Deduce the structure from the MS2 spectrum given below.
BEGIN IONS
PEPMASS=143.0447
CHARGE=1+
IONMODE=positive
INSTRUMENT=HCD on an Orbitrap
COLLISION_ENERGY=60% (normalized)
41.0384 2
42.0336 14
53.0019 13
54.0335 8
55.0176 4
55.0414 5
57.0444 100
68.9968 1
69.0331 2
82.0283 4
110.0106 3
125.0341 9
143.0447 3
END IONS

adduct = [M+H]+
fragments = 125.0341 C5H5N2O2+; 82.0283 C4H4NO+; 57.0444 C2H5N2+
formula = C5H6N2O3
rdbe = 4
groups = carboxylic acid; pyrazole
smiles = Cn1[nH]cc(C(=O)O)c1=O
